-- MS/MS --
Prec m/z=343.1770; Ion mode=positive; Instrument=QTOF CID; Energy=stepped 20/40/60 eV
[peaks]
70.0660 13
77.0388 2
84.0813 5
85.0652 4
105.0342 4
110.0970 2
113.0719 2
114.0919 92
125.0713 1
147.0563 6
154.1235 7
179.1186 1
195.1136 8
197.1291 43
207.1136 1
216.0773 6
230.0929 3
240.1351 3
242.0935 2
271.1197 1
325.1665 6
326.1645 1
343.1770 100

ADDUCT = [M+H]+
FORMULA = C18H22N4O3
SMILES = O=C(NCC1CCN1C1CCOCC1)c1nnc(-c2ccccc2)o1
NAME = N-{[1-(oxan-4-yl)azetidin-2-yl]methyl}-5-phenyl-1,3,4-oxadiazole-2-carboxamide
